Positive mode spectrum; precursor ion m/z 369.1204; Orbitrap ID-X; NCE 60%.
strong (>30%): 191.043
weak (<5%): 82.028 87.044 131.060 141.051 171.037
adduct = [M+H]+
neutral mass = 368.1130
formula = C13H19F3N4O3S
smiles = Cc1nn(CC(F)(F)F)cc1C(=O)N1CCCC(CS(N)(=O)=O)C1
